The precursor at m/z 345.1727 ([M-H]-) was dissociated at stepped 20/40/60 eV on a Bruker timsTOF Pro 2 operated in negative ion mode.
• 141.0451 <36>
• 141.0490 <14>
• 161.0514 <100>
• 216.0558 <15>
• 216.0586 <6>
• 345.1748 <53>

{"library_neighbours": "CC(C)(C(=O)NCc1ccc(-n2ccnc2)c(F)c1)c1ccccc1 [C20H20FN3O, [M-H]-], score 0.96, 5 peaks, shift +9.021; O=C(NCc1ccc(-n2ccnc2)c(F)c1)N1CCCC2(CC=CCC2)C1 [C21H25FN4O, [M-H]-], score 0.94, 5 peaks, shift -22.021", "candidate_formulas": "C13H24ClFN8 (+0.9 ppm), C18H23FN4O2 (-1.5 ppm), C15H24F2N4O3 (-4.8 ppm), C11H28FN4O5P (+5.3 ppm); 44 CHNOPSFCl formulas within 10 ppm", "formula": "C18H23FN4O2", "name": "1-{[3-fluoro-4-(1H-imidazol-1-yl)phenyl]methyl}-3-(2-methoxycyclohexyl)urea", "smiles": "COC1CCCCC1NC(=O)NCc1ccc(-n2ccnc2)c(F)c1"}
